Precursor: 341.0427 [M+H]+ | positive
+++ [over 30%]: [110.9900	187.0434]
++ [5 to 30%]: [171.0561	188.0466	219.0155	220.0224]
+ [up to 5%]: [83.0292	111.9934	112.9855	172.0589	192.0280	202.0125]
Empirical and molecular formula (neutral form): C14H13FN2O3S2
Putative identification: N-[3-(cyclopropylsulfamoyl)-4-fluorophenyl]thiophene-3-carboxamide
Output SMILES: O=C(Nc1ccc(F)c(S(=O)(=O)NC2CC2)c1)c1ccsc1
MS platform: Bruker timsTOF Pro 2
Energy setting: 40 eV
Collision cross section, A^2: 180.9
